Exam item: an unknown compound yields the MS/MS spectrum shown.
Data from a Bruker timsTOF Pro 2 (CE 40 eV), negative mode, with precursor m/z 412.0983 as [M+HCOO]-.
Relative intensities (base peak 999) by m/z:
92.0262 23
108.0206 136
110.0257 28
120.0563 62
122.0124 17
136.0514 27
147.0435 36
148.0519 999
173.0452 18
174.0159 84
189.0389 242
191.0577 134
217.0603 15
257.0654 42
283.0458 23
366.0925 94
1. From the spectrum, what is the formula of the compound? C14H12F3N7O2
2. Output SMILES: n1cc(N2CC(c3nc(-c4cn(C)nc4C(F)(F)F)no3)CC2=O)c[nH]1
